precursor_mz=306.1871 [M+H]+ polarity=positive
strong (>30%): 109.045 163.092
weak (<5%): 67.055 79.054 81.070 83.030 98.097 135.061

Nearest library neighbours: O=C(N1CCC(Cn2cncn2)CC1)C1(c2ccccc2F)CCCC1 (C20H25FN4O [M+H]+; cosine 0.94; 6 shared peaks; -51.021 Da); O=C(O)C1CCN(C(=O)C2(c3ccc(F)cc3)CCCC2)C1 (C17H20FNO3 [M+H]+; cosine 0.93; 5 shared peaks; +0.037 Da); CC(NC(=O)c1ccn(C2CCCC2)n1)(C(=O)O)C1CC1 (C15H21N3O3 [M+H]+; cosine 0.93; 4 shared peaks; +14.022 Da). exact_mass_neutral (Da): 305.1791. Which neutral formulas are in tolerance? C18H24FNO2 (+2.3 ppm), C11H21F2N7O (+7.4 ppm), C13H22F3N5 (-9.5 ppm); 13 CHNOPSFCl formulas within 10 ppm. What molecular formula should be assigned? C18H24FNO2. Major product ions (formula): 163.092 C11H12F+; 109.045 C7H6F+; 81.070 C6H9+; 67.055 C5H7+. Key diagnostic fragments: 109.045 = fluorobenzyl. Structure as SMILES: O=C(NCC1CCCC1O)C1(c2cccc(F)c2)CCCC1. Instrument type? Bruker timsTOF Pro 2. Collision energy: 40 eV. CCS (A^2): 173.1.
